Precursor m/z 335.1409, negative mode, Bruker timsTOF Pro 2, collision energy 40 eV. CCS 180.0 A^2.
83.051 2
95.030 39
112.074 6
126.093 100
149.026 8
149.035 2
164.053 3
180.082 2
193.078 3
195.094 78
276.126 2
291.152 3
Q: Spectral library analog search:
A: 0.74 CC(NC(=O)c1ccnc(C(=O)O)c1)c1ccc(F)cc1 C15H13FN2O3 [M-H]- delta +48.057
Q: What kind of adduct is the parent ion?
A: [M-H]-
Q: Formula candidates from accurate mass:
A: C17H21FN2O4 (-1.1 ppm), C12H22ClFN6O2 (+1.5 ppm), C18H25O4P (-2.6 ppm); 53 CHNOPSFCl formulas within 10 ppm
Q: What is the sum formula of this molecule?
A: C17H21FN2O4
Q: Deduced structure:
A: CC(NC(=O)CN1CCCCCC1=O)(C(=O)O)c1ccc(F)cc1
